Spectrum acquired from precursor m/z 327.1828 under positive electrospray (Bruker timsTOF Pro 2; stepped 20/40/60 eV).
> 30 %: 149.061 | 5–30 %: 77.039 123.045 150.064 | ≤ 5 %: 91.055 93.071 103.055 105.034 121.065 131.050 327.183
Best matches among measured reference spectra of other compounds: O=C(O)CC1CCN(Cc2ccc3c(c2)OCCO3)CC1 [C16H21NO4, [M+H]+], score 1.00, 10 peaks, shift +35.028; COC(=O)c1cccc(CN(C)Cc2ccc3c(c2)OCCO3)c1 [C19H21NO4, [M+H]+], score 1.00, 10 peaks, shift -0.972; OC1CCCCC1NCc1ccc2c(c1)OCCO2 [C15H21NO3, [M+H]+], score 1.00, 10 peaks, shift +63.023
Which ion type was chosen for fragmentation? [M+H]+
Which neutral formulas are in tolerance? C11H22N10S (+1.7 ppm), C18H22N4O2 (+3.8 ppm), C16H32Cl2O2 (-7.4 ppm), C17H26O6 (+7.9 ppm), C15H23F5N2 (-8.0 ppm); 31 CHNOPSFCl formulas within 10 ppm
Proposed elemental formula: C18H22N4O2
For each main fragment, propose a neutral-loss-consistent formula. 149.061 C9H9O2+; 123.045 C7H7O2+; 121.065 C8H9O+; 105.034 C7H5O+; 77.039 C6H5+
The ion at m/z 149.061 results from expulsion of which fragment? C9H14N4
Calc. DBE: 10
Molecular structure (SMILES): c12cc(CN3CCC(n4cc(C5CC5)nn4)C3)ccc1OCCO2
